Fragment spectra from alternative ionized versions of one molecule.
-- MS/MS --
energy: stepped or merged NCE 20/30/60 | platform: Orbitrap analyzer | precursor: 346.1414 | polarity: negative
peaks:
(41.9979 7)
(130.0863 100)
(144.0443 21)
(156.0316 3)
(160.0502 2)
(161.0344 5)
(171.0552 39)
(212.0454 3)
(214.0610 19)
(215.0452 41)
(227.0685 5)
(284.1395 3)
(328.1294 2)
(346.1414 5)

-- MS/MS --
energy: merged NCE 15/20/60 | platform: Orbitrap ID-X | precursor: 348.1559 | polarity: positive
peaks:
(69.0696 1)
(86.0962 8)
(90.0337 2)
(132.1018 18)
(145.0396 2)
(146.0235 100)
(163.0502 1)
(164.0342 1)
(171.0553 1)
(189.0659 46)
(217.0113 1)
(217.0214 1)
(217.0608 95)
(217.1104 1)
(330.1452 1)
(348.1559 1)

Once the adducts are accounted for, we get 347.1487 from 346.1414 as [M-H]-; 347.1486 from 348.1559 as [M+H]+.
1. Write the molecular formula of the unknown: C17H21N3O5
2. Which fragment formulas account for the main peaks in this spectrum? from the [M+H]+ precursor, 217.0608 C11H9N2O3+; 189.0659 C10H9N2O2+; 146.0235 C8H4NO2+; 132.1018 C6H14NO2+; 86.0962 C5H12N+
3. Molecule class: Organic acids and derivatives / Carboxylic acids and derivatives
4. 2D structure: CCC(C)C(NC(=O)C(C)n1c(=O)[nH]c2ccccc2c1=O)C(=O)O
5. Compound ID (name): EiM07-17663
